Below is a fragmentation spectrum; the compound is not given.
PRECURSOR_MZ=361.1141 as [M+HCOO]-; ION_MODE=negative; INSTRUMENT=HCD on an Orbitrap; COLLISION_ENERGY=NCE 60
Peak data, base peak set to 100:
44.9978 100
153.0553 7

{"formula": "C14H20O8", "smiles": "COc1cc(CO)ccc1OC1OC(CO)C(O)C(O)C1O", "name": "vanilloloside"}
